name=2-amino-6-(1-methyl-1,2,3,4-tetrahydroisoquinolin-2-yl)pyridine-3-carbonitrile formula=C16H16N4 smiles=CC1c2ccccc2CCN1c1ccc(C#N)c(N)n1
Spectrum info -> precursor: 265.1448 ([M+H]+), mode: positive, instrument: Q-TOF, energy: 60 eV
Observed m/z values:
- dominant [30-100%]: 118.041 [C6H4N3+],91.055 [C7H7+],91.030 [C5H3N2+],115.055 [C9H7+]
- intermediate [5-30%]: 147.067 [C7H7N4+],116.062 [C9H8+],107.049 [C5H5N3+],128.063 [C10H8+],159.067 [C8H7N4+],77.039 [C6H5+],129.070 [C10H9+],120.057 [C6H6N3+],103.055 [C8H7+],105.046 [C6H5N2+]
- minor [0-5%]: 127.055 [C10H7+],134.059 [C6H6N4+]
Ion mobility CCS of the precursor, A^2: 167.2
